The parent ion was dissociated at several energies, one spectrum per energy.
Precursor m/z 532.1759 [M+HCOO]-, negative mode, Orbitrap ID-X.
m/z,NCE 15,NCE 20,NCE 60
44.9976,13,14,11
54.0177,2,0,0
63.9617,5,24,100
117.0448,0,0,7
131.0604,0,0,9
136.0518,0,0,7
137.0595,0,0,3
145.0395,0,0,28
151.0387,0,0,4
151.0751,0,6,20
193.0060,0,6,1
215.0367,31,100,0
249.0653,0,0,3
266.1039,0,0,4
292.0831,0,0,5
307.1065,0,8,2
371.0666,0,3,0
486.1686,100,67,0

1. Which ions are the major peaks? 486.1686 C24H28N3O6S-
2. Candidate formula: C24H29N3O6S
3. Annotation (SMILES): COc1cc(CS(=O)(=O)c2nc3ccccc3n2CC(=O)N2CC(C)OC(C)C2)cc(OC)c1
